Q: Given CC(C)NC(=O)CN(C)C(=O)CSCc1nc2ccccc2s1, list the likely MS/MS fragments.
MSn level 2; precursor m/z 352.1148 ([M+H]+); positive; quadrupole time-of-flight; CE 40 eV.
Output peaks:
[88.0223,25], [116.0168,145], [131.1183,49], [136.0220,31], [144.0118,102], [148.0219,1000], [149.0293,438], [179.9942,285], [194.0100,973], [222.0051,341]
